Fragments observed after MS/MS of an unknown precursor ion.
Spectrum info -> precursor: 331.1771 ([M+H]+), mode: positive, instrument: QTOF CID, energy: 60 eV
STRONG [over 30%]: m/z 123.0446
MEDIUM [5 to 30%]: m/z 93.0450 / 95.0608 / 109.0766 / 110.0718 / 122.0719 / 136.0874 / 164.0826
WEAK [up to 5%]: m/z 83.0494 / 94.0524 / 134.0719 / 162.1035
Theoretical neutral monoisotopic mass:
330.1692
Proposed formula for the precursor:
C17H23N4O3+
Annotated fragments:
164.0826 C8H10N3O+; 136.0874 C7H10N3+; 123.0446 C7H7O2+; 122.0719 C6H8N3+; 110.0718 C5H8N3+; 109.0766 C6H9N2+; 95.0608 C5H7N2+; 93.0450 C5H5N2+
Assignment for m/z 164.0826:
C8H10N3O+
What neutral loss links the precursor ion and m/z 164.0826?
C9H13NO2
Which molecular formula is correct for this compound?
C17H22N4O3
Sum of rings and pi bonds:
9
Which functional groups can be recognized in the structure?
amide, aniline nitrogen, furan, pyrimidine
Please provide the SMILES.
Cc1nccc(NC2COCCC2NC(=O)c2oc(C)cc2C)n1
Known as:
3,5-dimethyl-N-[(3S,4S)-3-[(2-methylpyrimidin-4-yl)amino]oxan-4-yl]furan-2-carboxamide
